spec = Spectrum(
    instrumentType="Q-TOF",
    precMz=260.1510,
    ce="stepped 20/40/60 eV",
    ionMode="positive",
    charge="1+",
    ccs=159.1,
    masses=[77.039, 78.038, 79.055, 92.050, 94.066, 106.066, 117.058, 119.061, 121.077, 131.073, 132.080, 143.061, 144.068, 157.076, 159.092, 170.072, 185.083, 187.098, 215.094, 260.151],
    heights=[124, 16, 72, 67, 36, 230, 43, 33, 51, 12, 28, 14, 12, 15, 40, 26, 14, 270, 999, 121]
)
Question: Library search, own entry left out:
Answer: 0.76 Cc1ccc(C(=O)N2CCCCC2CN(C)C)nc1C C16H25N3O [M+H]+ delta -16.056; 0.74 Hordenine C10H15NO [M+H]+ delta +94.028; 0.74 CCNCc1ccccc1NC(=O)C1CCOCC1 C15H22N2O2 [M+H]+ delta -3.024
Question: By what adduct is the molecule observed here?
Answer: [M+H]+
Question: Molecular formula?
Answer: C13H17N5O
Question: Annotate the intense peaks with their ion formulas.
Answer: 215.094 C11H11N4O+; 187.098 C10H11N4+; 121.077 C7H9N2+; 119.061 C7H7N2+; 106.066 C7H8N+; 94.066 C6H8N+; 92.050 C6H6N+; 77.039 C6H5+
Question: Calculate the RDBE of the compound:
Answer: 8
Question: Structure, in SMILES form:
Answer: Cc1ccc(CNc2[nH]ncc2C(=O)N(C)C)nc1
